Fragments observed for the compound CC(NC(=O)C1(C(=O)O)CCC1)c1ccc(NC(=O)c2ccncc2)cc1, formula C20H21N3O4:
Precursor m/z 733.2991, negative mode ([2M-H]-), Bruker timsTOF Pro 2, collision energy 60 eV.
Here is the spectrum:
{"ms2": [[98.061, 2, "C5H8NO-"], [197.072, 17, "C12H9N2O-"], [223.088, 35, "C14H11N2O-"], [240.113, 5, "C14H14N3O-"], [251.119, 5], [279.150, 16], [322.156, 100, "C19H20N3O2-"]]}
